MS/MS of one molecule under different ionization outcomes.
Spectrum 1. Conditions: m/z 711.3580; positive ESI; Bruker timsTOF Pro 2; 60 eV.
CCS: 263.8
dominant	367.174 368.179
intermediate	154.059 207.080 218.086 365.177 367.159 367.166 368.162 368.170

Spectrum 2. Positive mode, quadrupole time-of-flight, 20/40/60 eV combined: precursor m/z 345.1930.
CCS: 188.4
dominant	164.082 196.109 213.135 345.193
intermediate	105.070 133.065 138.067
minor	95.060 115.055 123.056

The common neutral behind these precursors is 344.1844 from 711.3580 as [2M+Na]+, 344.1857 from 345.1930 as [M+H]+.
1. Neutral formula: C18H24N4O3
2. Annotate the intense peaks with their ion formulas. from the [2M+Na]+ precursor, 367.174 C18H24N4NaO3+
3. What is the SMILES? COCCn1nc(C)c(NC(=O)NC2c3ccccc3CC2O)c1C
